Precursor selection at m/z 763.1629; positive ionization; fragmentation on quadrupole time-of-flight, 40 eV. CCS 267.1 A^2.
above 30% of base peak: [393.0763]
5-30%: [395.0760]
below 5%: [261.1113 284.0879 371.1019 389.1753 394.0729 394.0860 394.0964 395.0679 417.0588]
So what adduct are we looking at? [2M+Na]+
Monoisotopic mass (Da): 370.0866
Formula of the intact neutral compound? C15H19ClN4O3S
Formula, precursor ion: C30H38Cl2N8NaO6S2+
Annotated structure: O=S(=O)(NCc1cnnn1C)c1cc(Cl)ccc1OCC1CCC1
